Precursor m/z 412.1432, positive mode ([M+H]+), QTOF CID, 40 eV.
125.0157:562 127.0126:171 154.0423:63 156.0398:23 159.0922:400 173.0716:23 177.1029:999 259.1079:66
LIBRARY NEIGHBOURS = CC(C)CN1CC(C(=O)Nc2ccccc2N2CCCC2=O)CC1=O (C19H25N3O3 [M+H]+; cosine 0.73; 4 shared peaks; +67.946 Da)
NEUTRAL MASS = 411.1350
FORMULA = C22H22ClN3O3
FRAGMENTS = 259.1079 C14H15N2O3+, 177.1029 C10H13N2O+, 159.0922 C10H11N2+, 154.0423 C8H9ClN+, 125.0157 C7H6Cl+
SMILES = O=C(Nc1ccccc1N1CCCC1=O)C1CC(=O)N(Cc2ccccc2Cl)C1
NAME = 1-[(2-chlorophenyl)methyl]-5-oxo-N-[2-(2-oxopyrrolidin-1-yl)phenyl]pyrrolidine-3-carboxamide
